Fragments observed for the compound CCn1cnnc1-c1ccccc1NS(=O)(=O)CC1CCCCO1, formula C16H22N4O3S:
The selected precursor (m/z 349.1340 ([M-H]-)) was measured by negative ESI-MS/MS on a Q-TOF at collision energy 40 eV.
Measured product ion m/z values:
63.9624 , 3 "O2S-"
158.0597 , 9
159.0683 , 100 "C8H7N4-"
187.0988 , 10 "C10H11N4-"
349.1351 , 62 "C16H21N4O3S-"
Ion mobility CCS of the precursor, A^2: 179.4
